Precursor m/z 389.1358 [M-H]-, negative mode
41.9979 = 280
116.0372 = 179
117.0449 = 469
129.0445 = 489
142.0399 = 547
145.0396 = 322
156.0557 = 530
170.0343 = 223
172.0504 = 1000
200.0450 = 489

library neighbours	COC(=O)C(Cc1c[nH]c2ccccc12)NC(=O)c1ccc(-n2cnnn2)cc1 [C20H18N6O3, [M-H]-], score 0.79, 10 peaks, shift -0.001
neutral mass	390.1440
formula	C20H18N6O3
fragments	41.9979 CNO-
class	Benzenoids > Benzene and substituted derivatives > Benzoic acids and derivatives
smiles	COC(=O)C(Cc1c[nH]c2ccccc12)NC(=O)c1cccc(-n2cnnn2)c1
instrument	Orbitrap ID-X
collision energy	NCE 60
